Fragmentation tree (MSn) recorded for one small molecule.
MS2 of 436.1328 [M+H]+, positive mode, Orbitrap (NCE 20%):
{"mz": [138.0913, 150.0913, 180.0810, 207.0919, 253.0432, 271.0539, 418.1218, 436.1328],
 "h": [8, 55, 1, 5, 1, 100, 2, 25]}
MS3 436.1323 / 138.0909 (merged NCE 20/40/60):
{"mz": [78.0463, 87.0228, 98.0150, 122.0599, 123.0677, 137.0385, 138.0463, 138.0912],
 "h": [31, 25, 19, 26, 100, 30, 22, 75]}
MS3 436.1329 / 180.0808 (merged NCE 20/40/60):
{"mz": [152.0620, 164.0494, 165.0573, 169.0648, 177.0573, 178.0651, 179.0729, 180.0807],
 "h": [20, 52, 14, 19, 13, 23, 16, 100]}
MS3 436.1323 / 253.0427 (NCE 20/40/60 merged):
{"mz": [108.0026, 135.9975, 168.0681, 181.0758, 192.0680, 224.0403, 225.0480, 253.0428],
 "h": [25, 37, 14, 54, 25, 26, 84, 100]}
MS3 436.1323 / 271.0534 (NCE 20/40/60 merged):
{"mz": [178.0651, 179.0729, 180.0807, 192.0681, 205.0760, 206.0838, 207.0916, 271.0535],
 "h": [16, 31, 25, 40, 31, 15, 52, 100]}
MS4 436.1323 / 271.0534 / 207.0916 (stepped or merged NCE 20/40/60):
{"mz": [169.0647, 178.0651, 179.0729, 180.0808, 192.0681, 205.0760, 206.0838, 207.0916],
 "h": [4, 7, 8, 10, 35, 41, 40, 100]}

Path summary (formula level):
C23H22N3O4S+, minus C15H10N2O3S gives C8H12NO+
C23H22N3O4S+, minus C10H12N2O4S gives C13H10N+
C23H22N3O4S+, minus C9H13NO3 gives C14H9N2OS+
C23H22N3O4S+, minus C9H11NO2 gives C14H11N2O2S+, minus O2S gives C14H11N2+
{"formula": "C23H21N3O4S", "smiles": "COc1ccc(C)cc1NC(=O)CN1N=C(c2ccccc2)c2ccccc2S1(=O)=O"}
